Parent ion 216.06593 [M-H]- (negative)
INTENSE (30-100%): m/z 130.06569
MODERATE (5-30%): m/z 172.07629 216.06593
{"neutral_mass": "217.0739", "formula": "C12H11NO3", "fragments": "172.07629 C11H10NO-; 130.06569 C9H8N-", "smiles": "OC(=O)c1c(-c2ccccc2C)noc1C", "instrument": "Orbitrap ID-X", "collision_energy": "NCE 15%"}
